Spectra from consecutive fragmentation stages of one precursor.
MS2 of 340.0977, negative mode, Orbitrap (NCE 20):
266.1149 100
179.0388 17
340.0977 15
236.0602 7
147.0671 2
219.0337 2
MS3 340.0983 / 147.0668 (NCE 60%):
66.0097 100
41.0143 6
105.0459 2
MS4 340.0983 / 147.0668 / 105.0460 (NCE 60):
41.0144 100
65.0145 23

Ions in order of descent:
C15H14N7OS-, minus C8H7N3OS gives C7H7N4-, minus CH2N2 gives C6H5N2-
Adduct: [M-H]-
Formula: C15H15N7OS
Smiles: Cc1cc(C)n2nc(SCC(=O)NN=Cc3cccnc3)nc2n1
